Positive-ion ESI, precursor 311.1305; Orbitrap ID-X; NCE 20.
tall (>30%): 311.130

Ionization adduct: [M+H]+. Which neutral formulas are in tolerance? C9H17ClF2N8 (-0.2 ppm), C17H15FN4O (+0.8 ppm), C9H16F6N4O (+1.3 ppm); 18 CHNOPSFCl formulas within 5 ppm. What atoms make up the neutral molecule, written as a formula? C17H15FN4O. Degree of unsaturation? 12.
